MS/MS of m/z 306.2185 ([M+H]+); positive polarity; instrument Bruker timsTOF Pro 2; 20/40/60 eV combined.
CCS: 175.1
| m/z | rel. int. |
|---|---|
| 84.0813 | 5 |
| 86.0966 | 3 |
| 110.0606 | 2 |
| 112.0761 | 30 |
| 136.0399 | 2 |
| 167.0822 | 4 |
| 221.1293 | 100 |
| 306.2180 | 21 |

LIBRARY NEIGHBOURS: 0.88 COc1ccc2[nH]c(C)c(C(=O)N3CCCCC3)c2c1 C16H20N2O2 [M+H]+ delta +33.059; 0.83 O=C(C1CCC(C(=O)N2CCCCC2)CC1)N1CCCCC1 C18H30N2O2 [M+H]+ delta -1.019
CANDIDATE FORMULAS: C10H27N9S (+0.7 ppm), C17H27N3O2 (+2.9 ppm), C16H32ClNO2 (-3.1 ppm); 9 CHNOPSFCl formulas within 10 ppm
FORMULA: C17H27N3O2
NEUTRAL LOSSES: C5H11N (piperidine) to 221.1293
DIAGNOSTIC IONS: 84.0813 = tetrahydropyridinium (piperidine type)
SMILES: CN(C(=O)NCC(c1ccco1)N1CCCCC1)C1CCC1
NAME: 3-cyclobutyl-1-[2-(furan-2-yl)-2-(piperidin-1-yl)ethyl]-3-methylurea
